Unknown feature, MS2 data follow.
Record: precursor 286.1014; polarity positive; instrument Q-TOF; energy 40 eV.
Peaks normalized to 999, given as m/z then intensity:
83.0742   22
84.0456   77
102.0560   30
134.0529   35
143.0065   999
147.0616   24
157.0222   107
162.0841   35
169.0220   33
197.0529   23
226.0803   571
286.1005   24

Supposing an [M+H]+ ion, M works out to 286.1014 - 1.0073 = 285.0941 Da.
Within 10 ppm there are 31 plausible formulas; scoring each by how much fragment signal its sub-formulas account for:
C9H14F3N3O4 +1.7 ppm, 97%
C14H17ClFNO2 +3.3 ppm, 100%
C13H17FNO3P +3.9 ppm, 99%
C7H19N5O3S2 +4.2 ppm, 99%
C12H13F2N3O3 +5.7 ppm, 100%
Coverage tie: C14H17ClFNO2 and C12H13F2N3O3. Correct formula C14H17ClFNO2, mass error +3.3 ppm, RDBE 6.
Which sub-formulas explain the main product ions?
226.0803 C12H14ClFN+, loss of acetic acid (C2H4O2)
169.0220 C9H7ClF+, loss of C5H11NO2
162.0841 C11H11F+, loss of C3H7ClNO2
157.0222 C8H7ClF+, loss of C6H11NO2
143.0065 C7H5ClF+, loss of C7H13NO2
134.0529 C9H7F+, loss of C5H11ClNO2
84.0456 C4H6NO+, loss of C10H12ClFO
Fragment-to-structure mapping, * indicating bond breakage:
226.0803 *CN1CCCC1Cc1c(F)cccc1Cl
169.0220 *CC(*)Cc1c(F)cccc1Cl
157.0222 *C(*)Cc1c(F)cccc1Cl
143.0065 *Cc1c(F)cccc1Cl
Confirmed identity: 3-{2-[(2-chloro-6-fluorophenyl)methyl]pyrrolidin-1-yl}propanoic acid, C14H17ClFNO2, O=C(O)CCN1CCCC1Cc1c(F)cccc1Cl
